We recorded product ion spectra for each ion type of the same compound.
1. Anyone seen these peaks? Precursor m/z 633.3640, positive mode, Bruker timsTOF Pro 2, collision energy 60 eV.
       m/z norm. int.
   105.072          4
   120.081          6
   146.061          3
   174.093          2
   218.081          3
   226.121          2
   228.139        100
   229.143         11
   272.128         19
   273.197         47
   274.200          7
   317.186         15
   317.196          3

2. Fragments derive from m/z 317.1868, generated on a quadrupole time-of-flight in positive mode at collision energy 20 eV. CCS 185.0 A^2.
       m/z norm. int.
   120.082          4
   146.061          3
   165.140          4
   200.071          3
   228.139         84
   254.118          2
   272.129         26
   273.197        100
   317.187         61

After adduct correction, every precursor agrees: 316.1784 from 633.3640 as [2M+H]+, 316.1795 from 317.1868 as [M+H]+.
{"formula": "C18H24N2O3", "fragments": "from the [2M+H]+ precursor, 317.186 C18H25N2O3+; 273.197 C17H25N2O+; 272.128 C16H18NO3+; 228.139 C15H18NO+; 120.081 C8H10N+", "smiles": "CN(C)CCc1ccc(NC(=O)C2(C(=O)O)CC=CCC2)cc1"}
